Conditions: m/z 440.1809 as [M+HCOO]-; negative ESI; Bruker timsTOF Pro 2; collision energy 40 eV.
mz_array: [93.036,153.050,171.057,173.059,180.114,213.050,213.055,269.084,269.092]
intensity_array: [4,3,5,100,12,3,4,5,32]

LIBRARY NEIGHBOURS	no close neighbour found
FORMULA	C20H24F3N3O2
SMILES	CC(Cc1nc(CC(=O)NC2CCCCC2)no1)c1cccc(C(F)(F)F)c1
